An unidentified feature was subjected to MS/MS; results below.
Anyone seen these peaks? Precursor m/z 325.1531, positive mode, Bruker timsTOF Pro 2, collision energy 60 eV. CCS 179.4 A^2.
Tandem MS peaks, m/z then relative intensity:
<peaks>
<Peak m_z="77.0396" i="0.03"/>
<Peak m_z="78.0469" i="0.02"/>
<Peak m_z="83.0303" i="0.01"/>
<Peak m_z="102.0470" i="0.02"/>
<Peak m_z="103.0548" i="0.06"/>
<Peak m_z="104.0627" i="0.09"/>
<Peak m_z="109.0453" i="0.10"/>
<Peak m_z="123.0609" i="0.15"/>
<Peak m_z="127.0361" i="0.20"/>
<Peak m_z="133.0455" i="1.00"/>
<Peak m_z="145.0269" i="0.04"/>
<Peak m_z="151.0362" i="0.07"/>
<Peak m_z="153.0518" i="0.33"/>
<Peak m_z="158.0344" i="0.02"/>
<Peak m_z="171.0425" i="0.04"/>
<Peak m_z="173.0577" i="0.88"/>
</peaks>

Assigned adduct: [M+H]+. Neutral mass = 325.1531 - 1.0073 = 324.1458 Da.
Note: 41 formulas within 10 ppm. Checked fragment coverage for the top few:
C12H17FN8O2 -0.1 ppm, 99%
C17H19F3N2O +2.7 ppm, 100%
C16H21FN2O4 -8.4 ppm, 77%
C12H17FN8O2 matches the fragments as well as C17H19F3N2O; still, the formula is C17H19F3N2O (+2.7 ppm, RDBE 8).
MS2 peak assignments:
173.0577 C9H8F3+, loss of C8H12N2O
171.0425 C9H6F3+, loss of C8H14N2O
145.0269 C7H4F3+, loss of C10H16N2O
123.0609 C8H8F+, loss of C9H12F2N2O
103.0548 C8H7+, loss of C9H13F3N2O
Bond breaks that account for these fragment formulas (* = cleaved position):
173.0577 *Cc1ccc(C(F)(F)F)cc1C
171.0425 *Cc1ccc(C(F)(F)F)cc1C
145.0269 *c1ccc(C(F)(F)F)cc1*
103.0548 *Cc1ccc(*)cc1C
The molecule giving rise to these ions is Cc1cc(C(F)(F)F)ccc1CNCc1noc2c1CCCC2 (C17H19F3N2O).
